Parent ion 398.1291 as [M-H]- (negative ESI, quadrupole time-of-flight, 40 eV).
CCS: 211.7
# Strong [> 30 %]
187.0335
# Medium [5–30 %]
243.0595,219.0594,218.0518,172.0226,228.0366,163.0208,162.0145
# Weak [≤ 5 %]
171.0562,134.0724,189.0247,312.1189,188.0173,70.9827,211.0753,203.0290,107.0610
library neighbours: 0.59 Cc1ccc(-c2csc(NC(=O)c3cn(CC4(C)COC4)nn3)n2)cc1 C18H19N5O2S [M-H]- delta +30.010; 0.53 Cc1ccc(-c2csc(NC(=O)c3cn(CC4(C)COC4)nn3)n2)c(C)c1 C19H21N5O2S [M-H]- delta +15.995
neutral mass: 399.1365
formula: C19H21N5O3S
precursor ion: C19H20N5O3S-
fragments: 219.0594 C11H11N2OS-; 218.0518 C9H8N5S-; 187.0335 C10H7N2S-
smiles: COc1ccc(C)cc1-c1csc(NC(=O)c2cn(CC3(C)COC3)nn2)n1
